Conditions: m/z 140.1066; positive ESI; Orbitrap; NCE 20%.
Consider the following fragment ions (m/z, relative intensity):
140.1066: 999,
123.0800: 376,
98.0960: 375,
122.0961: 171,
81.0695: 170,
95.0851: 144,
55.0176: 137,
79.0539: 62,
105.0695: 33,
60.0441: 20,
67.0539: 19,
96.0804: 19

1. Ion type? [M+H-H2O]+
2. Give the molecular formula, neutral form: C8H15NO2
3. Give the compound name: Gababutin
4. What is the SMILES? NCC1(CC(=O)O)CCCC1
